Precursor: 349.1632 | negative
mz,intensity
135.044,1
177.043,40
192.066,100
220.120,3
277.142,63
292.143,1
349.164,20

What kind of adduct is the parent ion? [M-H]-
Which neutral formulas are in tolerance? C15H22N6O4 (+0.6 ppm), C23H23FO2 (+6.5 ppm), C10H20F2N10O2 (-9.7 ppm); 47 CHNOPSFCl formulas within 10 ppm
Assigned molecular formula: C15H22N6O4
2D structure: CCOC(=O)N1CCN(Cc2nc3c([nH]2)c(=O)n(C)c(=O)n3C)CC1
Instrument: Bruker timsTOF Pro 2
Collision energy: 40 eV
Collision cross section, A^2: 190.7
